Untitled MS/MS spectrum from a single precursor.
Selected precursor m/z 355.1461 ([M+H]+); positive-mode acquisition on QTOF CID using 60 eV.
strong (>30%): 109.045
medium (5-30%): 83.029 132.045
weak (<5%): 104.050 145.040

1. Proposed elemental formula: C20H19FN2O3
2. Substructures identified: amide; imide; benzene ring; aryl fluoride
3. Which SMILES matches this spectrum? CCN(Cc1ccccc1F)C(=O)c1cccc(N2C(=O)CCC2=O)c1
